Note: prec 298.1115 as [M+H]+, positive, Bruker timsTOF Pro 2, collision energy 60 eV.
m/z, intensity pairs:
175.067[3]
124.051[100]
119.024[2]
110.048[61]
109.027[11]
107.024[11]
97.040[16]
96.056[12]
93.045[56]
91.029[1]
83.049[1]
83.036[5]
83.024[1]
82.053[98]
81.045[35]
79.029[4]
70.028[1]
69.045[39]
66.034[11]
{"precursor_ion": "C12H14F2N5O2+", "fragments": "124.051 C5H6N3O+, 107.024 C5H3N2O+, 96.056 C4H6N3+, 93.045 C5H5N2+, 82.053 C4H6N2+, 81.045 C4H5N2+, 69.045 C3H5N2+, 66.034 C4H4N+", "formula": "C12H13F2N5O2", "rdbe": "8", "groups": "urea; pyridine; pyrazole", "smiles": "N(C(=O)Nc1cnn(C)c1)c1cccc(OCC(F)F)n1"}
